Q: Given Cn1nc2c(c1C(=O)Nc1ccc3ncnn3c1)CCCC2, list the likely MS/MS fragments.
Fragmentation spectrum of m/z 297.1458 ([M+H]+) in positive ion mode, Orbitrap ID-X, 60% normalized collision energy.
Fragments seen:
mz = [95.0601,106.0397,134.0348,136.0505,137.0344,137.1072,161.0458,163.0867]
intensity = [6,3,4,3,7,3,100,16]
ann = ["C5H7N2+","C5H4N3+","C6H4N3O+","C6H6N3O+","","C8H13N2+","C7H5N4O+","C9H11N2O+"]
